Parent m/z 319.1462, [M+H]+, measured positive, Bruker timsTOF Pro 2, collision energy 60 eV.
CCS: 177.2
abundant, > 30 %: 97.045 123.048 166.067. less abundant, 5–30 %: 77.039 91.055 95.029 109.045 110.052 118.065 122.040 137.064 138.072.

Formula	C17H19FN2O3
Smiles	COc1ccc(NC(=O)c2ccc(N(C)C)cc2F)cc1CO
Name	4-(dimethylamino)-2-fluoro-N-[3-(hydroxymethyl)-4-methoxyphenyl]benzamide
